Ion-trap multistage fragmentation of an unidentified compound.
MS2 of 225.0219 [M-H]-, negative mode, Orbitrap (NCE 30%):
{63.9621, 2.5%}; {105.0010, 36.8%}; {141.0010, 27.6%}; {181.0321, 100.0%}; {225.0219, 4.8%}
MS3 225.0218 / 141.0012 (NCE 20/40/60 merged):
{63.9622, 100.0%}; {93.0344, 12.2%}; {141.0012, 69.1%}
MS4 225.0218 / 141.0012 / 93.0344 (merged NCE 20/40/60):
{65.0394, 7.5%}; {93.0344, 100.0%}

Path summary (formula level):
C10H9O4S-, minus C4H4O2 gives C6H5O2S-, minus OS gives C6H5O-
{"formula": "C10H10O4S", "smiles": "O=C(O)c1ccc(S(=O)(=O)C2CC2)cc1"}
